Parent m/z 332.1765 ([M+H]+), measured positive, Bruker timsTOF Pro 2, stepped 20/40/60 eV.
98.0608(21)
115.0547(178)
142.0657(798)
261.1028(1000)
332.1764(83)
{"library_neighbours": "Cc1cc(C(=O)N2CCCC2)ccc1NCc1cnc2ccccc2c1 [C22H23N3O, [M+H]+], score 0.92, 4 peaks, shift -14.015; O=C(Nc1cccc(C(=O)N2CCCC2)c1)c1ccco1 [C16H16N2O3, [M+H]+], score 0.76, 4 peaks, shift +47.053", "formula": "C21H21N3O", "fragments": "261.1028 C17H13N2O+, 142.0657 C10H8N+", "smiles": "O=C(c1ccc(NCc2cnc3ccccc3c2)cc1)N1CCCC1"}
